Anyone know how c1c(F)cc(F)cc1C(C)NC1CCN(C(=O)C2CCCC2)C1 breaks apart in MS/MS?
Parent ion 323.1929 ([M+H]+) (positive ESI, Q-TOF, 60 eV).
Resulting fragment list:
69.070 15 C5H9+
70.065 23 C4H8N+
74.015 3 C6H2+
75.023 17 C6H3+
87.092 13 C4H11N2+
95.029 8 C6H4F+
101.039 100 C8H5+
115.036 5 C6H5F2+
121.045 49 C8H6F+
129.045 9
139.035 2 C8H5F2+
141.052 31 C8H7F2+
